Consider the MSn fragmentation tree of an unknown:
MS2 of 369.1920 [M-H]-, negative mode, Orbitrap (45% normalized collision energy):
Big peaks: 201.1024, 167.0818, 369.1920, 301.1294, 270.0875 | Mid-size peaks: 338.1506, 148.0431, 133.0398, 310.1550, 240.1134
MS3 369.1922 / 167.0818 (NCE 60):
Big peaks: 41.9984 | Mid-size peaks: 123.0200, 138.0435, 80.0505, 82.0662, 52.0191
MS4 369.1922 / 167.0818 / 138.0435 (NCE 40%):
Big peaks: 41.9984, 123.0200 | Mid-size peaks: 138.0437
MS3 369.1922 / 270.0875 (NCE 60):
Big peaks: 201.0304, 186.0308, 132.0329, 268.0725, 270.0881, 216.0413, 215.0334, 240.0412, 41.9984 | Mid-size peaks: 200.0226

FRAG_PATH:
C20H25N4O3-, minus C12H14N2O gives C8H11N2O2-, minus C2H5 gives C6H6N2O2-
C20H25N4O3-, minus C6H13N gives C14H12N3O3-
Q: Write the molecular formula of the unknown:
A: C20H26N4O3
Q: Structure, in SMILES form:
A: CNC(=O)C1CCCCN1C(=O)c1ccc2c(c1)[nH]c(=O)n2C1CCCC1
